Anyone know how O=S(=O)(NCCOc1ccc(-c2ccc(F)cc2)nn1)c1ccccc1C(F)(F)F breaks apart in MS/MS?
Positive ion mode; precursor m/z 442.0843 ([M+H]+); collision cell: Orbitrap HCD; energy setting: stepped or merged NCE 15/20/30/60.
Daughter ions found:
#Product m/z|Relative|annotation
130.040|3|
145.026|68|C7H4F3+
184.006|4|
186.002|6|C7H5FNO2S+
191.061|49|C10H8FN2O+
208.988|8|C7H4F3O2S+
212.018|5|C9H7FNO2S+
232.024|2|C9H8F2NO2S+
252.030|100|C9H9F3NO2S+
442.084|24|C19H16F4N3O3S+
